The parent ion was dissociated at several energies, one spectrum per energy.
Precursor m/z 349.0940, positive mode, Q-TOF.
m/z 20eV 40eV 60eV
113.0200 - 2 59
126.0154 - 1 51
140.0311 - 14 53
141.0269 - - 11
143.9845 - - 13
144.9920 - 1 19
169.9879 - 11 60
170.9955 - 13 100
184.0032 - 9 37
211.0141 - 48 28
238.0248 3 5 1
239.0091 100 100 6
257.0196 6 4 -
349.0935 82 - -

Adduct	[M+H]+
Fragments	239.0091 C10H5F2N2OS+; 211.0141 C9H5F2N2S+; 126.0154 C6H2F2N+; 113.0200 C6H3F2+
Formula	C16H14F2N4OS
Smiles	N#CC1CCCC1NC(=O)c1csc(Nc2cc(F)cc(F)c2)n1
